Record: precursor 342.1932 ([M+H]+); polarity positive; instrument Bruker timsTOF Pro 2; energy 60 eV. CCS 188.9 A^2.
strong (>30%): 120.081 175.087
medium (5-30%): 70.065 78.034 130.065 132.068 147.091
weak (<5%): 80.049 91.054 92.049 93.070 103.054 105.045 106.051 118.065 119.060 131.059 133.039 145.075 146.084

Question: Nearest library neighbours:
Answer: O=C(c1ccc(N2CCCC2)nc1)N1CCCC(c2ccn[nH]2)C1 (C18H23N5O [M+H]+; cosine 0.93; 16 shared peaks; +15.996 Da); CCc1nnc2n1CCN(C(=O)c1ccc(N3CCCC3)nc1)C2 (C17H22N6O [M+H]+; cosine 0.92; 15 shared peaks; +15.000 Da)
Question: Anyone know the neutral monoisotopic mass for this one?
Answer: 341.1852
Question: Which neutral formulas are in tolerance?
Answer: C12H29Cl2N7 (-0.7 ppm), C15H24FN5O3 (-1.2 ppm), C18H23N5O2 (+2.2 ppm), C15H27N5O2S (-7.7 ppm), C12H28ClN5O4 (+8.6 ppm); 32 CHNOPSFCl formulas within 10 ppm
Question: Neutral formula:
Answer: C18H23N5O2
Question: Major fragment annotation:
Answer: 175.087 C10H11N2O+; 132.068 C8H8N2+; 130.065 C9H8N+; 78.034 C5H4N+; 70.065 C4H8N+
Question: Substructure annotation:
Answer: amide, methoxy, pyridine, pyrrolidine, imidazole
Question: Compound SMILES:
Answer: COC1CC(c2ncc[nH]2)N(C(=O)c2ccc(N3CCCC3)nc2)C1
